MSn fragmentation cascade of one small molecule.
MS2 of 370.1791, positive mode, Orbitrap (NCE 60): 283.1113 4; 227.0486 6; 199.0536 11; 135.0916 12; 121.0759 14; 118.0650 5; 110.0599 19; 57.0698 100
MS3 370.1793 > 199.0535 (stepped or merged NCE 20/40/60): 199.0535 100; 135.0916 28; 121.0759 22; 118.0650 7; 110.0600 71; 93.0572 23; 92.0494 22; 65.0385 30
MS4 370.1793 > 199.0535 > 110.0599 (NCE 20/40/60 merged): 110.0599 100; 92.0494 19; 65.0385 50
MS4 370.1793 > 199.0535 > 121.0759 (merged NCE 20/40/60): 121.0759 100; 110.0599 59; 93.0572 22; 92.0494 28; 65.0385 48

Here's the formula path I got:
C17H28N3O4S+ -(C9H17NO2)-> C8H11N2O2S+ -(C2H3NOS)-> C6H8NO+
C17H28N3O4S+ -(C9H17NO2)-> C8H11N2O2S+ -(CH2O2S)-> C7H9N2+
How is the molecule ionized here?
[M+H]+
Provide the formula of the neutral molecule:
C17H27N3O4S
Inferred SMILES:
CC(C)(C)C(=O)N(CCS(=O)(=O)N1CCOCC1)Cc1ccccn1
